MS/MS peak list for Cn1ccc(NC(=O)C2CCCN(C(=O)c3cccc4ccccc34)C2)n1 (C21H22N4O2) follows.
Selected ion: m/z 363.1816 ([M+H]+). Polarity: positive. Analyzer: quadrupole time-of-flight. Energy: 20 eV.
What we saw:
m/z 266.118=100.0 "C17H16NO2+", 155.050=86.0 "C11H7O+", 363.182=55.8 "C21H23N4O2+", 238.123=8.2 "C16H16NO+", 191.130=3.3 "C10H15N4+", 345.172=3.0 "C21H21N4O+", 234.103=2.8, 127.055=2.4 "C10H7+".
CCS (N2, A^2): 186.8
